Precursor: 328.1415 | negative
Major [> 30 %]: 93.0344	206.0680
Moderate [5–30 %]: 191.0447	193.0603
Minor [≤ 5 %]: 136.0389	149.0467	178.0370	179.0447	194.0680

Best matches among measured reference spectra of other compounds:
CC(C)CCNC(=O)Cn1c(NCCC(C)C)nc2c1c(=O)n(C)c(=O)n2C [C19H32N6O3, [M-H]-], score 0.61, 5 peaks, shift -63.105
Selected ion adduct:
[M-H]-
Neutral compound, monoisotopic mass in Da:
329.1488
Formula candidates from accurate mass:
C16H19N5O3 (0.0 ppm), C12H24FNO8 (+0.6 ppm), C8H21ClFN9O2 (-0.9 ppm), C9H25ClN7O2P (-2.5 ppm), C13H20FN5O4 (-3.5 ppm); 20 CHNOPSFCl formulas within 5 ppm
What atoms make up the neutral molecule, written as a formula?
C16H19N5O3
State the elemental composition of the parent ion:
C16H18N5O3-
Enter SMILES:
Cn1c(=O)c2c(nc(N)n2CCCOc2ccccc2)n(C)c1=O
MS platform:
Orbitrap ID-X
Energy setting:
NCE 60
